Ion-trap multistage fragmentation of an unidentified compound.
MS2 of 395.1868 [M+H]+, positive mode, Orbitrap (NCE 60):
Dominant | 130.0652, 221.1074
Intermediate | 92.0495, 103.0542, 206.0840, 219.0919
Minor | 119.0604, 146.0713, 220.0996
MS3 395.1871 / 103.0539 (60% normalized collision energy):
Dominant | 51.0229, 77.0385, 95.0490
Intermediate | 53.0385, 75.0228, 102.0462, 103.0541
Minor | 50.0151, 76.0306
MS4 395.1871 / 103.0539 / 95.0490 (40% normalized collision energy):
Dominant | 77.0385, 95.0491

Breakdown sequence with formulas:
C25H23N4O+, minus C17H16N4O gives C8H7+
- Which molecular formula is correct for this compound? C25H22N4O
- Tentative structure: c1ccc2[nH]c(C(Cc3ccccc3)NC(=O)Cn3ccc4ccccc43)nc2c1
